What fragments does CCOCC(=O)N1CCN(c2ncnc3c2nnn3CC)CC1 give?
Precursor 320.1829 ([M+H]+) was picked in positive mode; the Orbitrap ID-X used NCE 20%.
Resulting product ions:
59.049[2];
130.086[6];
191.104[5];
234.146[3];
246.146[9];
320.183[100]
